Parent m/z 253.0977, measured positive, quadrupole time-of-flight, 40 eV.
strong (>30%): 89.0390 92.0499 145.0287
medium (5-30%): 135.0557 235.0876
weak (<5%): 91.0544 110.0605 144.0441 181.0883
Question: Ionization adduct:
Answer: [M+H]+
Question: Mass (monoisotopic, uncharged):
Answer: 252.0899
Question: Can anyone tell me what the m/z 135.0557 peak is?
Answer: C7H7N2O+
Question: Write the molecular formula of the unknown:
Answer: C15H12N2O2
Question: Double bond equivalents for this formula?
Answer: 11
Question: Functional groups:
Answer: amide; benzene ring; pyridine; furan
Question: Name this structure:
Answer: N-(5-methylpyridin-2-yl)-1-benzofuran-2-carboxamide
Question: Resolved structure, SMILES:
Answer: Cc1ccc(NC(=O)c2cc3ccccc3o2)nc1
